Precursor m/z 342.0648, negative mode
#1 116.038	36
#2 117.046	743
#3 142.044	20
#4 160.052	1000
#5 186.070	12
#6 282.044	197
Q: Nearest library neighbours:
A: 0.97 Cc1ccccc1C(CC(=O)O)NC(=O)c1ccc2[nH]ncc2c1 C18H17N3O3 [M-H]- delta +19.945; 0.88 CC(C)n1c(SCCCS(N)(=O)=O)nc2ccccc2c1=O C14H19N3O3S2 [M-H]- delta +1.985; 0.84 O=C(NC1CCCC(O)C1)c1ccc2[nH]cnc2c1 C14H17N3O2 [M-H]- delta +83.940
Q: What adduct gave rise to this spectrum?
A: [M-H]-
Q: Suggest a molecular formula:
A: C17H14ClN3O3
Q: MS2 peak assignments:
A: 282.044 C15H9ClN3O-; 160.052 C8H6N3O-; 117.046 C7H5N2-
Q: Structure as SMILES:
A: O=C(O)CC(NC(=O)c1ccc2[nH]ncc2c1)c1cccc(Cl)c1
Q: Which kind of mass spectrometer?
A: Bruker timsTOF Pro 2
Q: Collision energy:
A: 40 eV
Q: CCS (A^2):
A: 187.2
